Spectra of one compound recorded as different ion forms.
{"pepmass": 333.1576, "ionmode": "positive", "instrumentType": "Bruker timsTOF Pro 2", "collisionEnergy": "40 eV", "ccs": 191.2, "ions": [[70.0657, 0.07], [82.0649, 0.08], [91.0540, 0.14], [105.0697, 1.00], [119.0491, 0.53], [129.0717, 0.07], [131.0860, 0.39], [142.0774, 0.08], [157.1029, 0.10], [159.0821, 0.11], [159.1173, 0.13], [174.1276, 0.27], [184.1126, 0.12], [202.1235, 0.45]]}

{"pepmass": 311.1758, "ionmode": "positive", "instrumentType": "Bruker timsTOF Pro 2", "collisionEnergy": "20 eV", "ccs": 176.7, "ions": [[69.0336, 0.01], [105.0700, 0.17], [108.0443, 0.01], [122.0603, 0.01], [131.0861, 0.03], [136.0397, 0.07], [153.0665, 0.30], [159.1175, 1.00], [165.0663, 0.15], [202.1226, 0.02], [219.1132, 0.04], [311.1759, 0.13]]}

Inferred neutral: 310.1684 from 333.1576 as [M+Na]+, 310.1685 from 311.1758 as [M+H]+
1. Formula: C19H22N2O2
2. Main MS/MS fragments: from the [M+Na]+ precursor, 202.1235 C13H16NO+; 159.1173 C12H15+; 131.0860 C10H11+; 105.0697 C8H9+; 91.0540 C7H7+
3. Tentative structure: Cc1ccc(C2CCCCN2C(=O)c2cc(C3CC3)on2)cc1
